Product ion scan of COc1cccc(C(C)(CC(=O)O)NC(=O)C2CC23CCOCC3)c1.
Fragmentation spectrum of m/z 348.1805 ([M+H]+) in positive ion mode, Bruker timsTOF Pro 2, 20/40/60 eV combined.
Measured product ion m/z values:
77.039 : 45% "C6H5+" | 91.055 : 82% "C7H7+" | 93.070 : 79% "C7H9+" | 115.055 : 12% "C9H7+" | 117.070 : 10% "C9H9+" | 132.057 : 11% "C9H8O+" | 139.076 : 100% "C8H11O2+" | 147.081 : 71% "C10H11O+" | 151.076 : 64% "C9H11O2+" | 156.102 : 72% "C8H14NO2+" | 175.076 : 74% "C11H11O2+" | 193.086 : 37% "C11H13O3+"
CCS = 180.0
